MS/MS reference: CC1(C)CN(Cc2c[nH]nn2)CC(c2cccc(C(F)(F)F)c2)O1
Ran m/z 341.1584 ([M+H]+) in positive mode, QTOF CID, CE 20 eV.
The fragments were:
strong (>30%): 341.1590 [C16H20F3N4O+]
medium (5-30%): 153.1142 241.1015 242.1074 269.1015 [C12H12F3N4+] 272.1262 [C14H17F3NO+] 313.1530 323.1485 [C16H18F3N4+]
Ion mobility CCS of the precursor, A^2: 183.7
